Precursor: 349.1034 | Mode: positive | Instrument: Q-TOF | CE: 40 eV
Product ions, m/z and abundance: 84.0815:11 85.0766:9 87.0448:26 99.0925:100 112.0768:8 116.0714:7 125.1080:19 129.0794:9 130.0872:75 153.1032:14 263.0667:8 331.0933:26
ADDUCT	[M+H]+
FORMULA	C14H18F2N2O4S
SMILES	O=C(O)CCCN1CCN(S(=O)(=O)c2cc(F)ccc2F)CC1
